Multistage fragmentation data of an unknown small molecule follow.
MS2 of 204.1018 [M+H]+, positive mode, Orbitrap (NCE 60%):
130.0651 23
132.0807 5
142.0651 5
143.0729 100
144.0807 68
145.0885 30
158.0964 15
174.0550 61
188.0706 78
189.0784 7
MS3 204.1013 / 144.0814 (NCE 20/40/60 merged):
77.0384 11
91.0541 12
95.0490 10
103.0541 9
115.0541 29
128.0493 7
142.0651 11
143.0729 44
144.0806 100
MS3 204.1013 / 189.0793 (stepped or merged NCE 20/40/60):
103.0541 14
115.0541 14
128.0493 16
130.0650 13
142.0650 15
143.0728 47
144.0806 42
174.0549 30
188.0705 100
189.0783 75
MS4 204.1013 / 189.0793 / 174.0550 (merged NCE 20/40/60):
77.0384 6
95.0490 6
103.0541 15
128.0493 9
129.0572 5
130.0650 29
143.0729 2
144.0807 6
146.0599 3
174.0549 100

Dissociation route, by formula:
C12H14NO2+, minus C2H4O2 gives C10H10N+
C12H14NO2+, minus CH3 gives C11H11NO2+, minus CH3 gives C10H8NO2+
Identify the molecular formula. C12H13NO2. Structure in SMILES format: CC1=Nc2cccc(C(=O)O)c2C1(C)C. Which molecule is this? 2,3,3-trimethyl-3H-indole-4-carboxylic acid.
